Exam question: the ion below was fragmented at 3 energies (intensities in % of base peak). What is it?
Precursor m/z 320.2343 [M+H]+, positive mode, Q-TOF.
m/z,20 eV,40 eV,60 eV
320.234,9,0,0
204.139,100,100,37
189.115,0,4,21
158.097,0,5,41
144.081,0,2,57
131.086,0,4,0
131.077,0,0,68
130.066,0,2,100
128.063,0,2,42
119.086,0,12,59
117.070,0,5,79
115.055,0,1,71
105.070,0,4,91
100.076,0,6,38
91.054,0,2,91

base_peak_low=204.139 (C13H18NO+); base_peak_high=130.066 (C9H8N+)
{"formula": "C18H29N3O2", "smiles": "Cc1ccccc1C(CN1CCOCC1)NCC(=O)NC(C)C"}
